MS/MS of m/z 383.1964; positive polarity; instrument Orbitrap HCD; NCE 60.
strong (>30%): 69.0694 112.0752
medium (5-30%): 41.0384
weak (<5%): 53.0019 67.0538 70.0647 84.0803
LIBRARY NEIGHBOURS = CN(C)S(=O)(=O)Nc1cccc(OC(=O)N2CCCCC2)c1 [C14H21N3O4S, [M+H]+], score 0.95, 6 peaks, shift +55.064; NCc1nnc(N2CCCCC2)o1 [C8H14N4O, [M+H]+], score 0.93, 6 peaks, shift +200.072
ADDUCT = [M+H]+
FORMULA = C22H26N2O4
RDBE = 11
SMILES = O=C(Oc1cccc2c(OC(=O)N3CCCCC3)cccc12)N1CCCCC1
